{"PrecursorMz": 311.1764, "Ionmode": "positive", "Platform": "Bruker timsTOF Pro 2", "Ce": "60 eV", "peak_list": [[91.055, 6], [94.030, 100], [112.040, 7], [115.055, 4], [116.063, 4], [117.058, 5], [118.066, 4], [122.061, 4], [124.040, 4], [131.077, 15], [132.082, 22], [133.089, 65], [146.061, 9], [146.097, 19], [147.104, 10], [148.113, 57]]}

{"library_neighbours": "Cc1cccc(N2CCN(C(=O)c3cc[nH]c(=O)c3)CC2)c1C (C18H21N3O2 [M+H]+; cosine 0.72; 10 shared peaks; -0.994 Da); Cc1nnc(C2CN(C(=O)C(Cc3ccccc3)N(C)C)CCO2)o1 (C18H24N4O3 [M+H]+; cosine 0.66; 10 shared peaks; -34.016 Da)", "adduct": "[M+H]+", "neutral_mass": "310.1681", "formula": "C19H22N2O2", "diagnostic_ions": "91.055 = benzyl/tropylium", "smiles": "Cc1cc2c(cc1C)N(C(=O)c1ncccc1OC(C)C)CC2"}
